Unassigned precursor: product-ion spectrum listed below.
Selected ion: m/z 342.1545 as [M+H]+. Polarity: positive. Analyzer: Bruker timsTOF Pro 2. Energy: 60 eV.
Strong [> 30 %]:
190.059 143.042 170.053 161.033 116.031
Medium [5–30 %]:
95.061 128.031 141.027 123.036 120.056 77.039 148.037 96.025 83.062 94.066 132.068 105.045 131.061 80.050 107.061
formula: C15H18F3N5O
smiles: Cc1cc(C(F)(F)F)nc(N2CC(CO)C(c3cnn(C)c3)C2)n1
name: [(3S,4R)-4-(1-methyl-1H-pyrazol-4-yl)-1-[4-methyl-6-(trifluoromethyl)pyrimidin-2-yl]pyrrolidin-3-yl]methanol
